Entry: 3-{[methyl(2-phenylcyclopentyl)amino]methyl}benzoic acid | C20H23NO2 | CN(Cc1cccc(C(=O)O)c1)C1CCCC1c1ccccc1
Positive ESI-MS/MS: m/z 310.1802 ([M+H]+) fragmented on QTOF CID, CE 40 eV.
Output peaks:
BIG PEAKS: [91.055 135.045]
MID-SIZE PEAKS: [145.102]
SMALL PEAKS: [67.055 117.070]
